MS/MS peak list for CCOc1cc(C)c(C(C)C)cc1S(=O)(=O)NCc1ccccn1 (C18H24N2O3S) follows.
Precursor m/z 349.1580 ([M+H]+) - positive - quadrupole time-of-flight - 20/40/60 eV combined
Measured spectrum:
| m/z | rel. int. | ion |
|---|---|---|
| 349.159 | 100 | C18H25N2O3S+ |
| 171.023 | 68 |  |
| 197.064 | 38 | C10H13O2S+ |
| 105.070 | 17 | C8H9+ |
| 92.050 | 15 | C6H6N+ |
| 182.040 | 15 | C9H10O2S+ |
| 135.081 | 9 | C9H11O+ |
| 91.055 | 9 | C7H7+ |
CCS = 188.3
